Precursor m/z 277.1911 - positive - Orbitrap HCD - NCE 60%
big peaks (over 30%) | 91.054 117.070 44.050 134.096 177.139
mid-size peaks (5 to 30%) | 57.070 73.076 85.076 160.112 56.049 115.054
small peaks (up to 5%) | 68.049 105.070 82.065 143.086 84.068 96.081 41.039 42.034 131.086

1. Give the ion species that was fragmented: [M+H]+
2. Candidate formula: C16H24N2O2
3. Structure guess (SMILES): CC(C)(C)OC(=O)N1CCNCC1Cc1ccccc1
4. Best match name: (S)-1-Boc-2-benzylpiperazine
